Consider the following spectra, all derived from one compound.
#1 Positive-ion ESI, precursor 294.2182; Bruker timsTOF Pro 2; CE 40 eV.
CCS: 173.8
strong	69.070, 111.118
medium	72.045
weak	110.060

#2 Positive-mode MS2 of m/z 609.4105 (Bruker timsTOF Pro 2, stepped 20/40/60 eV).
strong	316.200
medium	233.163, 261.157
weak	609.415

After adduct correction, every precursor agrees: 293.2109 from 294.2182 as [M+H]+; 293.2106 from 609.4105 as [2M+Na]+.
Which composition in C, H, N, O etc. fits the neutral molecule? C16H27N3O2
For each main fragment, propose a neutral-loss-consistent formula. from the [2M+Na]+ precursor, 316.200 C16H27N3NaO2+
Molecular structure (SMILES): CCc1noc(C)c1NC(=O)N(C)C(C)C1CCCCC1
